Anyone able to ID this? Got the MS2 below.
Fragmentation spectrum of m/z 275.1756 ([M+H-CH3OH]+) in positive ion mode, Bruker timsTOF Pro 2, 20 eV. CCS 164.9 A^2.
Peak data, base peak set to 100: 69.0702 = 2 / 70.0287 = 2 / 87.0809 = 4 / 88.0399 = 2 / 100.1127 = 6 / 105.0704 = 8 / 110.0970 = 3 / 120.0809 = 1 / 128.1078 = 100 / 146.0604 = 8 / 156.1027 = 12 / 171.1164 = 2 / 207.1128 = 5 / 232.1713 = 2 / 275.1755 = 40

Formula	C17H26N2O3
Smiles	CCC1(C)CN(C(=O)NCc2cccc(COC)c2)CCO1
